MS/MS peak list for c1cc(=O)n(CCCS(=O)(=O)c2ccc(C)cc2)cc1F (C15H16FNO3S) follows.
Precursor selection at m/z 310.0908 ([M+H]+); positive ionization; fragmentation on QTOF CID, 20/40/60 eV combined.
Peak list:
intense [over 30%]: 91.0549 / 197.0641
moderate [5 to 30%]: 98.0407 [C5H5FN+] / 139.0218 [C7H7OS+] / 154.0668 [C8H9FNO+] / 155.0166 [C7H7O2S+] / 310.0913 [C15H17FNO3S+]
faint [up to 5%]: 126.0356 [C6H5FNO+]
